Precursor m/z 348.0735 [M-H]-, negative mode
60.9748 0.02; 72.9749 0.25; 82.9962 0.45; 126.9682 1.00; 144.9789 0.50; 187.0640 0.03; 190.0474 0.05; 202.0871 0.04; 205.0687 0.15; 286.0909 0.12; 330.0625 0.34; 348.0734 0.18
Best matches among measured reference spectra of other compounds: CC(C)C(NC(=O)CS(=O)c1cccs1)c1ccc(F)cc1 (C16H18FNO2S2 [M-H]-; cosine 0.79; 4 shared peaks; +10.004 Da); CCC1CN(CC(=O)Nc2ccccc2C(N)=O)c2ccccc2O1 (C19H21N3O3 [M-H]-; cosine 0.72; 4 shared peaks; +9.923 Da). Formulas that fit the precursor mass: C17H19NO3S2 (+0.4 ppm), C15H8FN9O (-8.0 ppm), C12H17ClFN5O2S (+9.2 ppm); 95 CHNOPSFCl formulas within 10 ppm. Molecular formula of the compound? C17H19NO3S2. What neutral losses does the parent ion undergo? H2O (water) to 330.0625. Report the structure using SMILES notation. COc1ccc(C(NC(=O)CS(=O)c2cccs2)C2CC2)cc1. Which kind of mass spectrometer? Bruker timsTOF Pro 2. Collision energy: 20 eV. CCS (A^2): 181.8.
